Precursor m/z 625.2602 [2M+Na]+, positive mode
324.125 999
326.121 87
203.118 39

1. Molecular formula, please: C14H23NO4S
2. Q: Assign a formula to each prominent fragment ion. 324.125 C14H23NNaO4S+
3. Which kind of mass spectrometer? Bruker timsTOF Pro 2
4. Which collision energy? 40 eV
5. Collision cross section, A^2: 264.4
